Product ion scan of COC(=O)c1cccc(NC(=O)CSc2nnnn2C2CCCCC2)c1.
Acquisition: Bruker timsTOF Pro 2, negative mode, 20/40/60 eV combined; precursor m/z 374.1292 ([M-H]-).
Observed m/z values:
strong (>30%): 123.0930 183.0708 [C7H11N4S-] 374.1298 [C17H20N5O3S-]
medium (5-30%): 189.0430 300.1476
weak (<5%): 130.0303 [C8H4NO-] 207.0125 [C10H7O3S-] 222.0234 [C10H8NO3S-]
CCS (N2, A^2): 186.6
